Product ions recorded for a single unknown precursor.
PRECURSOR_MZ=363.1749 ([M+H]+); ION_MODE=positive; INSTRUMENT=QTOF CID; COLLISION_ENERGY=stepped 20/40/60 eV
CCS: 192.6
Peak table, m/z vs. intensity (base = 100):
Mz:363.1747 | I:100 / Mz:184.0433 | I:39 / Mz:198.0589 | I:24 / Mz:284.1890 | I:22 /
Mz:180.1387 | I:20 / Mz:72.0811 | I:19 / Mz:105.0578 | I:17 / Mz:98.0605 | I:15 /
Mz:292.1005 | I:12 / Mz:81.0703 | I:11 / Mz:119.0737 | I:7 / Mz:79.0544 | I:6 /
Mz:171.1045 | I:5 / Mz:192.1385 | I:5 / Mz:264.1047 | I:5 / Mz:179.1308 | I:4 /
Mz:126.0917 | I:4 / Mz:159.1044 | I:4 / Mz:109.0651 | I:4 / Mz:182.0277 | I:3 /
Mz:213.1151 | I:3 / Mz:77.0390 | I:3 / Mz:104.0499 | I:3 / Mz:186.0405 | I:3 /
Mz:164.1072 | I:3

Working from [M+H]+: M = 363.1749 - 1.0073 = 362.1676 Da.
How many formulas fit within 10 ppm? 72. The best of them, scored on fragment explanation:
C14H21F3N6O2 -0.5 ppm, 83%
C17H20F2N6O +2.6 ppm, 83%
C19H26N2O3S +3.3 ppm, 95%
C11H22N8O6 +3.8 ppm, 82%
The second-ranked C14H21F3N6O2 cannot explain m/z 284.1890, whereas C19H26N2O3S assigns it as C18H24N2O+.
Note: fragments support C19H26N2O3S best. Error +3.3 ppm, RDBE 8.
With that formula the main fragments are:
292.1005 C15H18NO3S+, loss of pyrrolidine (C4H9N)
284.1890 C18H24N2O+, loss of CH3O2S
198.0589 C9H12NO2S+, loss of C10H15NO
184.0433 C8H10NO2S+, loss of C11H17NO
180.1387 C11H18NO+, loss of C8H9NO2S
105.0578 C7H7N+, loss of C12H20NO3S
98.0605 C5H8NO+, loss of C14H19NO2S
81.0703 C6H9+, loss of C13H18N2O3S
72.0811 C4H10N+, loss of C15H17NO3S
Conclusion: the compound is CS(=O)(=O)c1ccc(N2CCC3(CC2)CC3C(=O)N2CCCC2)cc1, formula C19H26N2O3S.
